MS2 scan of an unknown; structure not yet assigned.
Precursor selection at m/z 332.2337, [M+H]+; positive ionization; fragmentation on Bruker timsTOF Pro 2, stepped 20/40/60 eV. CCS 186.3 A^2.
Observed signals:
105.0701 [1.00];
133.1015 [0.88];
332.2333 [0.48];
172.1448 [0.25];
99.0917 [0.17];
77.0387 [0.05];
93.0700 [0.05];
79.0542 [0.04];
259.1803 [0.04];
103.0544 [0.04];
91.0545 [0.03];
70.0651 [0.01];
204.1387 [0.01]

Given [M+H]+, one obtains M = 332.2337 - 1.0073 = 331.2264 Da.
At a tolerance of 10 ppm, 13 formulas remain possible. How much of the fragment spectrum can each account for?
C12H29N9S -0.7 ppm, 87%
C19H29N3O2 +1.3 ppm, 100%
C12H26FN9O +6.0 ppm, 99%
C17H28F3N3 +8.7 ppm, 87%
C15H25N9 +9.5 ppm, 88%
Rather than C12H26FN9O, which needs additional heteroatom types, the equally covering C19H29N3O2 is selected (+1.3 ppm, RDBE 7).
How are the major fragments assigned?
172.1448 C8H18N3O+, loss of C11H12O
133.1015 C10H13+, loss of C9H17N3O2
99.0917 C5H11N2+, loss of C14H19NO2
93.0700 C7H9+, loss of C12H21N3O2
77.0387 C6H5+, loss of C13H25N3O2; phenyl
Substructure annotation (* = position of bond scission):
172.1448 *N1CCN(CC(=O)NCC)CC1
133.1015 *C(C)(C)c1ccccc1C
99.0917 *CN1CCN(*)CC1
93.0700 *c1ccccc1C
Identified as N-ethyl-2-{4-[2-methyl-2-(2-methylphenyl)propanoyl]piperazin-1-yl}acetamide (C19H29N3O2); SMILES: CCNC(=O)CN1CCN(C(=O)C(C)(C)c2ccccc2C)CC1
